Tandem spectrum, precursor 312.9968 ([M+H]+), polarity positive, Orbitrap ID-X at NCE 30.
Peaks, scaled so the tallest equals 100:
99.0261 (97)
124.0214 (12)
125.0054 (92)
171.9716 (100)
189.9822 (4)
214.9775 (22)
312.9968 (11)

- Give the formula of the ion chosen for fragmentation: C13H11Cl2N2OS+
- Calculated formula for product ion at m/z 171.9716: C7H4Cl2N+
- Identify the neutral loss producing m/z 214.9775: C5H6S
- Anyone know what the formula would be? C13H10Cl2N2OS
- Predicted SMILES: Cc1ccsc1C(=O)NN=Cc1c(Cl)cccc1Cl
- Record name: N'-(2,6-dichlorobenzylidene)-3-methyl-2-thiophenecarbohydrazide
